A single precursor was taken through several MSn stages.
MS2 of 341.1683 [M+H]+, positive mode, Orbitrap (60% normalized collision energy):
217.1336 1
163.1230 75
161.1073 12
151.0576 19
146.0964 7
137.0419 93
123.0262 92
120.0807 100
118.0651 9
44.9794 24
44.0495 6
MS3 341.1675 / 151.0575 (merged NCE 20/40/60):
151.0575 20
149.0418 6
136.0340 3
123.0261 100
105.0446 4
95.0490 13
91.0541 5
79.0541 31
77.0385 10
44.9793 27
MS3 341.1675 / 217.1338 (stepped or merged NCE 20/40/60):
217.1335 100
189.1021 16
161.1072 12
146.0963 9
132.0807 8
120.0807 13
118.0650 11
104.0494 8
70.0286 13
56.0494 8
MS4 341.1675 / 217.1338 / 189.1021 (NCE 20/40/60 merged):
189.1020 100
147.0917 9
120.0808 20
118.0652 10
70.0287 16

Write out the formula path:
C20H25N2OS+, minus C11H14N2O gives C9H11S+
C20H25N2OS+, minus C7H8S gives C13H17N2O+, minus C2H4 gives C11H13N2O+
What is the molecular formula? C20H24N2OS
Elucidated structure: Cc1ccc(SCCC(=O)N2CCN(c3ccccc3)CC2)cc1
